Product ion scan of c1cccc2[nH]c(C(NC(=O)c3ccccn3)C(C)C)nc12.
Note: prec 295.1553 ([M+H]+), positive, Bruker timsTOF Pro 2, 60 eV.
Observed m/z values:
mass_to_charge: [78.0346,92.0502,104.0501,118.0531,119.0613,131.0611,132.0690,143.0611,145.0768,146.0722,156.0695,157.0769,158.0845,171.0924,173.1080]
intensity: [29,29,7,5,35,42,100,14,13,3,8,96,89,4,30]
